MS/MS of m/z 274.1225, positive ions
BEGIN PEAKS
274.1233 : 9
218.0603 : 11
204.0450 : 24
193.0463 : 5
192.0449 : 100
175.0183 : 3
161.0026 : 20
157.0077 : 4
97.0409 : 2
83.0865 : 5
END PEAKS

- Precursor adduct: [M+H]+
- What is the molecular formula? C11H19N3O3S
- Fragment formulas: 218.0603 C7H12N3O3S+, 204.0450 C6H10N3O3S+, 192.0449 C5H10N3O3S+, 161.0026 C4H5N2O3S+, 157.0077 C5H5N2O2S+, 83.0865 C6H11+
- Proper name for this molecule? 3-amino-N,5-dimethyl-N-[1-(1-methylcyclopropyl)ethyl]-1,2-oxazole-4-sulfonamide
- Identify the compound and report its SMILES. o1nc(N)c(S(=O)(=O)N(C)C(C)C2(C)CC2)c1C
- Instrument: Bruker timsTOF Pro 2
- Energy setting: stepped 20/40/60 eV
- CCS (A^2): 160.4
